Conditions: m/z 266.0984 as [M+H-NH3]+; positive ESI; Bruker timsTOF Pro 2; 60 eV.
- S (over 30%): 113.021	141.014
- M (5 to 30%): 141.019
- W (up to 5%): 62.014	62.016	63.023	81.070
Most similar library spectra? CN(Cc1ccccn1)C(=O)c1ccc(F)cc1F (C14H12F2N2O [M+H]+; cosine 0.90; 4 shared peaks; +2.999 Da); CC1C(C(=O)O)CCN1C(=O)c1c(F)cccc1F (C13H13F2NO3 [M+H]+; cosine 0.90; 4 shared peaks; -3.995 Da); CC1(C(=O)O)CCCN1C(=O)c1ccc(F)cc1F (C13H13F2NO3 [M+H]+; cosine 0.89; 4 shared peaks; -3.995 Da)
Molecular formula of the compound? C14H16F2N2O2
Note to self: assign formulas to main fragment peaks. 113.021 C6H3F2+
Annotated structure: NC(=O)C1(NC(=O)c2cc(F)ccc2F)CCCCC1
